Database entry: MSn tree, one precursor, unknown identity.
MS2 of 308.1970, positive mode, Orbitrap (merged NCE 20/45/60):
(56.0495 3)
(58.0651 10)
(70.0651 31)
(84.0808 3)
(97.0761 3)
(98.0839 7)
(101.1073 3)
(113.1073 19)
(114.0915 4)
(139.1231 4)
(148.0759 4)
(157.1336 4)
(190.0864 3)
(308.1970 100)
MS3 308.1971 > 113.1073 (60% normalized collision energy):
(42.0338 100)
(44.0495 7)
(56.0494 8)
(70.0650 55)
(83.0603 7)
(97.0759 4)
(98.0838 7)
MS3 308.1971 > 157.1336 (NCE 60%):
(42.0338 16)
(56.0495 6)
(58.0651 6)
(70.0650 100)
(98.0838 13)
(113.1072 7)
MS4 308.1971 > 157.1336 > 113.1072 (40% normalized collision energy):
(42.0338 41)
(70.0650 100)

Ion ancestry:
C16H26N3O3+ -(C10H13NO3)-> C6H13N2+
C16H26N3O3+ -(C8H9NO2)-> C8H17N2O+ -(C2H4O)-> C6H13N2+
What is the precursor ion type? [M+H]+
Molecular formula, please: C16H25N3O3
Any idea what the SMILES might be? CC(=O)Nc1ccc(OCC(O)CN2CCN(C)CC2)cc1
